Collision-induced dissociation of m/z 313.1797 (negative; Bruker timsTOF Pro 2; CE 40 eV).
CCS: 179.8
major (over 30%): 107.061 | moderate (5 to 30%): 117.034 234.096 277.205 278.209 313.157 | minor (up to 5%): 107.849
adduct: [M+Cl]-
candidate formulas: C15H26N4O (-1.3 ppm), C14H31ClN2O (-7.9 ppm), C15H31FOS (+8.4 ppm); 7 CHNOPSFCl formulas within 10 ppm
formula: C15H26N4O
neutral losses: ClH (hydrogen chloride) to 277.205
groups: amide, tertiary amine, imidazole
smiles: CC(C)CC(CN(C)C)NC(=O)C1CC1c1c[nH]cn1
name: (1RS,2RS)-N-[(2S)-1-(dimethylamino)-4-methylpentan-2-yl]-2-(1H-imidazol-4-yl)cyclopropane-1-carboxamide
